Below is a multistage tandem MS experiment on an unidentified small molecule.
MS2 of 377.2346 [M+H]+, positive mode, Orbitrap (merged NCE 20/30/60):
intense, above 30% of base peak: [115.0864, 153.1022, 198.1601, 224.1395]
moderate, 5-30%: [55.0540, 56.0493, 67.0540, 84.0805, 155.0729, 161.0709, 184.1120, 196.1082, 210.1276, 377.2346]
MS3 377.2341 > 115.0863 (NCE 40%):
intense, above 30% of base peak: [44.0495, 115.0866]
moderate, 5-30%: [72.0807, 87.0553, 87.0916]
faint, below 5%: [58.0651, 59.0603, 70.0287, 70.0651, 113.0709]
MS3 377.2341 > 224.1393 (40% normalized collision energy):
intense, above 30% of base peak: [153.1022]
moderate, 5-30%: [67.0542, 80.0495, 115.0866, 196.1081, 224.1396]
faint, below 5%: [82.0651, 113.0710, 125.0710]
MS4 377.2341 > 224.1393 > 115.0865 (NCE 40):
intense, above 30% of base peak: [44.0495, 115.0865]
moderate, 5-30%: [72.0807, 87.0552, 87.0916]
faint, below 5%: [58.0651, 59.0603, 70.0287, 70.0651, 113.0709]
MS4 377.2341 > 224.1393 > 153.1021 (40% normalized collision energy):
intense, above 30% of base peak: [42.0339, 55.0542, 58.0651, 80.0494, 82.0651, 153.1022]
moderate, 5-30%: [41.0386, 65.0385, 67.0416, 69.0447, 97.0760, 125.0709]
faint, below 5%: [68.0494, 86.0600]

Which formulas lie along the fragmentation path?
C20H30FN4O2+ -(C15H19FN2O)-> C5H11N2O+
C20H30FN4O2+ -(C9H12FN)-> C11H18N3O2+ -(C6H7NO)-> C5H11N2O+
C20H30FN4O2+ -(C9H12FN)-> C11H18N3O2+ -(C3H5NO)-> C8H13N2O+
Identify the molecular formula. C20H29FN4O2
Best-matching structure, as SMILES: CCN1CCN(C2CCN(C(=O)NC(C)Cc3ccccc3F)CC2)C1=O
